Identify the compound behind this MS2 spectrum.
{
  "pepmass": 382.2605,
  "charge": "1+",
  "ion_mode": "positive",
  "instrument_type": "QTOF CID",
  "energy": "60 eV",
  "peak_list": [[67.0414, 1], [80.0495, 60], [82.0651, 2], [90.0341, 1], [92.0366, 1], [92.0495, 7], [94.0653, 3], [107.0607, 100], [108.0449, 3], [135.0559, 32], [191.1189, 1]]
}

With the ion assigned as [M+H]+, the free molecule has mass 382.2605 - 1.0073 = 381.2532.
10 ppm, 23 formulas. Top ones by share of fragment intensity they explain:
C22H31N5O +1.0 ppm, 100%
C19H32FN5O2 -2.0 ppm, 100%
C20H36N3O2P -3.4 ppm, 100%
Result: C22H31N5O (+1.0 ppm, RDBE 10). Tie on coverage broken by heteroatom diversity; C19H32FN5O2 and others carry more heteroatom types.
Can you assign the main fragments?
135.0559 C7H7N2O+, loss of C15H25N3
108.0449 C6H6NO+, loss of C16H26N4
107.0607 C6H7N2+, loss of C16H25N3O
92.0495 C6H6N+, loss of C16H26N4O
80.0495 C5H6N+, loss of C17H26N4O
Annotated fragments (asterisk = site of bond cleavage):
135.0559 *C(=O)c1cnn(*)c1C1CC1
92.0495 *Cc1cccnc1
80.0495 *c1cccnc1
Best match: CCC(C)n1ncc(C(=O)NC2CCN(Cc3cccnc3)CC2)c1C1CC1 [C22H31N5O]
